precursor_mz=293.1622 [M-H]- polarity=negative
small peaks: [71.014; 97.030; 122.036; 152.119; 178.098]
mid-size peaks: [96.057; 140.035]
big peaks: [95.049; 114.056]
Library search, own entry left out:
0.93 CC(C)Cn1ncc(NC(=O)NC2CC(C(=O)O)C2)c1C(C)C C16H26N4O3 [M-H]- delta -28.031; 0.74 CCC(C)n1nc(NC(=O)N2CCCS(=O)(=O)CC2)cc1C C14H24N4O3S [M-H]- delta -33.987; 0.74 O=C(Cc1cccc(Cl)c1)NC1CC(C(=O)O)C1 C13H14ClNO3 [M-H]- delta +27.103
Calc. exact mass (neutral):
294.1692
Formula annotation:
C14H22N4O3
Can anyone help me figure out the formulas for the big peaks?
140.035 C6H6NO3-; 122.036 C5H4N3O-; 114.056 C5H8NO2-; 97.030 C5H5O2-; 96.057 C4H6N3-
For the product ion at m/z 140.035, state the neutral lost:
C8H15N3
What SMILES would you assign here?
CCCCn1ncc(NC(=O)NC2CC(C(=O)O)C2)c1C
Identify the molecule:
(1r,3r)-3-{[(1-butyl-5-methyl-1H-pyrazol-4-yl)carbamoyl]amino}cyclobutane-1-carboxylic acid
Instrument:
Bruker timsTOF Pro 2
Energy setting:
40 eV
Collision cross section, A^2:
170.6
